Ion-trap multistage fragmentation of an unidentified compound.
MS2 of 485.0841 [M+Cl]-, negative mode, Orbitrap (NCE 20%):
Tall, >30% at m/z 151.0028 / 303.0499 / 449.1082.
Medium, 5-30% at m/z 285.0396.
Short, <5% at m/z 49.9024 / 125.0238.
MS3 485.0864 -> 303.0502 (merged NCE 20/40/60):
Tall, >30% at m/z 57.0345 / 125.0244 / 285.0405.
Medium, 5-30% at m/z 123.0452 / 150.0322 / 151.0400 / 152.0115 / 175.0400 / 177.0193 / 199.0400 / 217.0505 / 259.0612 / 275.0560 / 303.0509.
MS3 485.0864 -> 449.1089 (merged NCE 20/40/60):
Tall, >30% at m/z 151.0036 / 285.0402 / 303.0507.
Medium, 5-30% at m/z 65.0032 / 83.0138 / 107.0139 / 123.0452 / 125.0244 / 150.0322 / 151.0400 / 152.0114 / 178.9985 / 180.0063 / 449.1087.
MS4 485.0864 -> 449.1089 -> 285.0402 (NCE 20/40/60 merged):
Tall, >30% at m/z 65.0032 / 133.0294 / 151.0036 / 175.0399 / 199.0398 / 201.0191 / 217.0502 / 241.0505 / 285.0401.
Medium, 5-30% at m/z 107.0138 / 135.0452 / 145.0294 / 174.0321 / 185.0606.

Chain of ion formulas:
C21H22ClO11- -(C6H11ClO4)-> C15H11O7-
C21H22ClO11- -(ClH)-> C21H21O11- -(C6H12O5)-> C15H9O6-
Formula	C21H22O11
Class	Phenylpropanoids and polyketides > Flavonoids > Flavonoid glycosides
Smiles	CC1OC(OC2C(=O)c3c(O)cc(O)cc3OC2c2ccc(O)c(O)c2)C(O)C(O)C1O
